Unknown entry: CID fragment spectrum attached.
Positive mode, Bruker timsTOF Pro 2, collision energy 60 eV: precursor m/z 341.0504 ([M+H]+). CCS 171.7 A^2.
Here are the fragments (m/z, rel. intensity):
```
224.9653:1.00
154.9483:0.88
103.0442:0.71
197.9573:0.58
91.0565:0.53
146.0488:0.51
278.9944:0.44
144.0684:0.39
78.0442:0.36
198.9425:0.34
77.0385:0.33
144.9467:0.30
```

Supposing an [M+H]+ ion, M works out to 341.0504 - 1.0073 = 340.0431 Da.
Elemental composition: C14H17BrN2O3, +2.6 ppm, RDBE 7.
Fragment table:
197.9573 C7H5BrNO+, loss of C7H13NO2
146.0488 C8H6N2O+, loss of C6H12BrO2
144.0684 C9H8N2+, loss of C5H10BrO3
91.0565 C7H7+, loss of C7H11BrN2O3
77.0385 C6H5+, loss of C8H13BrN2O3; phenyl
Result: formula C14H17BrN2O3, SMILES OC1(CCNc2nc3cc(Br)ccc3o2)CCCOC1
